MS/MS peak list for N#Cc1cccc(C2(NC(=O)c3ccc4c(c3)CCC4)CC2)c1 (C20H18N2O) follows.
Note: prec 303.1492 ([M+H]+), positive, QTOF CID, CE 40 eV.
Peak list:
Large [> 30 %]: m/z 117.0708 [C9H9+] / 145.0656 [C10H9O+]
Medium [5–30 %]: m/z 91.0549 [C7H7+] / 115.0548 [C9H7+]
